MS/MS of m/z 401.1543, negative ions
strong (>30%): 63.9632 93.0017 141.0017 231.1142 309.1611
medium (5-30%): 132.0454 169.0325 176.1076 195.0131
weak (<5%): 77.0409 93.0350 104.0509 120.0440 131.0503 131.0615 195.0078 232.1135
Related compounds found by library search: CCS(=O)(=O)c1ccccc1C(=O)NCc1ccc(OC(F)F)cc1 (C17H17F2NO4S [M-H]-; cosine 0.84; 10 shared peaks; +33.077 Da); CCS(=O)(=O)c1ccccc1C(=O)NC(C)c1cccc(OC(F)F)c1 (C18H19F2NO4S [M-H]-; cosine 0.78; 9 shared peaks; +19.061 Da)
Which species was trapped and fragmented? [M-H]-
Candidate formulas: C21H23F5O2 (-0.6 ppm), C21H26N2O4S (+0.6 ppm), C16H33Cl2N2O3P (+2.5 ppm), C22H19FN6O (+2.8 ppm), C18H28Cl2N4O2 (+6.6 ppm); 132 CHNOPSFCl formulas within 10 ppm
Determine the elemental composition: C21H26N2O4S
Label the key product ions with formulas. 309.1611 C19H21N2O2-, 231.1142 C13H15N2O2-, 176.1076 C11H14NO-, 169.0325 C8H9O2S-, 141.0017 C6H5O2S-, 132.0454 C8H6NO-, 93.0017 C2H5O2S-, 63.9632 O2S-
Moieties: amide; sulfone; benzene ring
Structure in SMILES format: CCS(=O)(=O)c1ccccc1C(=O)NCc1ccc(C(=O)NC(C)CC)cc1
Which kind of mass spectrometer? Bruker timsTOF Pro 2
Which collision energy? 40 eV
Collision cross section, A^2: 206.8
